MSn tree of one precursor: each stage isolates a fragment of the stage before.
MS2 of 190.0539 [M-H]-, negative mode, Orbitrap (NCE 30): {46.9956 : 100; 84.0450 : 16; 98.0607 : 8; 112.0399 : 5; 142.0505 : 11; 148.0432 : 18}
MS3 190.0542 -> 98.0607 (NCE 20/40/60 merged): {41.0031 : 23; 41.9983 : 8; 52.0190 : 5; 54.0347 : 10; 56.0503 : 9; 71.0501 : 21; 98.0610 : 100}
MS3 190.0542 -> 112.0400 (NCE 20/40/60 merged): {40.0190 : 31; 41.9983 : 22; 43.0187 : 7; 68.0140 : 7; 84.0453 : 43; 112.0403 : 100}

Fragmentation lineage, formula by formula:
C7H12NO3S- -(C2H4O2S)-> C5H8NO-
C7H12NO3S- -(C2H6OS)-> C5H6NO2-
Formula:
C7H13NO3S
What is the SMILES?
CSCCC(NC(C)=O)C(=O)O
Molecule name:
N-Acetyl-L-methionine
